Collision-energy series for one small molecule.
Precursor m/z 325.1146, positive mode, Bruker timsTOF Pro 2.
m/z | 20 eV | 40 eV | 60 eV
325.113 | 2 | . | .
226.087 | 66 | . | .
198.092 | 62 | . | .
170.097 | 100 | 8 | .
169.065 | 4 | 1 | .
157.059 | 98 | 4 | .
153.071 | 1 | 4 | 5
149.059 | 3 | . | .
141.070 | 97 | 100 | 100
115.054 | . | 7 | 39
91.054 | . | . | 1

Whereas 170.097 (C12H12N+) is the most intense fragment under gentle conditions, 141.070 (C11H9+) prevails under harsh ones.
Ion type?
[M+H]+
Major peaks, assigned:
226.087 C14H12NO2+; 170.097 C12H12N+; 157.059 C4H8F3N2O+; 141.070 C11H9+
Proposed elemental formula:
C16H15F3N2O2
Proposed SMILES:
O=C(CNC(=O)Cc1ccc2ccccc2c1)NCC(F)(F)F
